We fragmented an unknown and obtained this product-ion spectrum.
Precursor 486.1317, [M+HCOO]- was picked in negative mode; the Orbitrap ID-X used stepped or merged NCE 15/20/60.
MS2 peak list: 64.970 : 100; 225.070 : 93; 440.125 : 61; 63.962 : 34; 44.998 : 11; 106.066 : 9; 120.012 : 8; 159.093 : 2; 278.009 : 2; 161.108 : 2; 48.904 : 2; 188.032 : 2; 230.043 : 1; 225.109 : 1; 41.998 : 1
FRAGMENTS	440.125 C20H21F3N3O3S-; 120.012 C3H6NO2S-; 106.066 C7H8N-; 64.970 HO2S-; 63.962 O2S-
FORMULA	C20H22F3N3O3S
GROUPS	amide; aniline nitrogen; sulfonamide; benzene ring; piperazine; trifluoromethyl
SMILES	O=C(NCCS(=O)(=O)N1CCN(c2ccccc2)CC1)c1ccccc1C(F)(F)F
